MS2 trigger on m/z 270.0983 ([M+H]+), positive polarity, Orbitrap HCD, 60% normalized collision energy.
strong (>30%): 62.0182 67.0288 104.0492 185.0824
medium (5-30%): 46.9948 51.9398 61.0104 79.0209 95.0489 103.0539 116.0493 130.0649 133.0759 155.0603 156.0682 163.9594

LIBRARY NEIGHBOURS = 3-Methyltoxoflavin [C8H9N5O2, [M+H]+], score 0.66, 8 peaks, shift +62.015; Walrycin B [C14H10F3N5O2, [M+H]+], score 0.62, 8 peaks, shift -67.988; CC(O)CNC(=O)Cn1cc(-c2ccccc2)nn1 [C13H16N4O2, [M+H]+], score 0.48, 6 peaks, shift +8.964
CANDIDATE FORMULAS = C13H11N5O2 (-0.9 ppm), C10H15ClF3N3 (+1.4 ppm), C10H20FNO2S2 (-3.4 ppm); 11 CHNOPSFCl formulas within 5 ppm
FORMULA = C13H11N5O2
SMILES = c1ccc(-c2nc3c(=O)n(C)c(=O)nc-3n(C)n2)cc1
